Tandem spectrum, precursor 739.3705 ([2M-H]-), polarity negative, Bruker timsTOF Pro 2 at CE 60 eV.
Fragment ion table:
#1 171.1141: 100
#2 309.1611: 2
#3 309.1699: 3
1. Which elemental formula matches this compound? C21H26N2O4
2. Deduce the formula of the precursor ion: C42H51N4O8-
3. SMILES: COc1ccc2cccc(CC(=O)N3CCC(N(C)CC(=O)O)CC3)c2c1
